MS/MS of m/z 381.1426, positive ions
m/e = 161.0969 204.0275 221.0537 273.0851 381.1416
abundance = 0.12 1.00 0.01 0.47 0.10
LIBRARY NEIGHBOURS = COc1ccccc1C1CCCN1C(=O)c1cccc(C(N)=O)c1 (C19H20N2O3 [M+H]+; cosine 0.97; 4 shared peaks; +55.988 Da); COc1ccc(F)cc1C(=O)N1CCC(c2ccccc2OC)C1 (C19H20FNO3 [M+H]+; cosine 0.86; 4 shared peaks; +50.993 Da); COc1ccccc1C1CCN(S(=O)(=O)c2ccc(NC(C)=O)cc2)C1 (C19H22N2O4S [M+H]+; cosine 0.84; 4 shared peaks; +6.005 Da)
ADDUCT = [M+H]+
NEUTRAL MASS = 380.1348
CANDIDATE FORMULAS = C19H19F3N2O3 (+1.4 ppm), C24H22ClFO (+2.6 ppm), C14H25F4O5P (-5.9 ppm); 127 CHNOPSFCl formulas within 10 ppm
FORMULA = C19H19F3N2O3
FRAGMENTS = 273.0851 C12H12F3N2O2+, 204.0275 C8H5F3NO2+
SMILES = COc1ccc(C2CCCN2C(=O)c2ccc(OCC(F)(F)F)nc2)cc1
INSTRUMENT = Bruker timsTOF Pro 2
COLLISION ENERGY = 20 eV
CCS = 190.9
